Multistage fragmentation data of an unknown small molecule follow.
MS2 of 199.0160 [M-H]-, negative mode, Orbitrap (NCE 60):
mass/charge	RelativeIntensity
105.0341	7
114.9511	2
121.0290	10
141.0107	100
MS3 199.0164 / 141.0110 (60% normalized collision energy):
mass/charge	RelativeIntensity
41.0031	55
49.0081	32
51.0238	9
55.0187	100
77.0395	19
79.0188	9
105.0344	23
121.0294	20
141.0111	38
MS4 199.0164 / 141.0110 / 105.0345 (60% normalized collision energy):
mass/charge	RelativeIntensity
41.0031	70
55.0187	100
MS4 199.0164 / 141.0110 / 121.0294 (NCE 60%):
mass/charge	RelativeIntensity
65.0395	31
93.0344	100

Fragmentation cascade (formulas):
C9H8ClO3-, minus C2H2O2 gives C7H6ClO-, minus ClH gives C7H5O-
formula	C9H9ClO3
smiles	Cc1cc(Cl)ccc1OCC(=O)O
name	MCPA
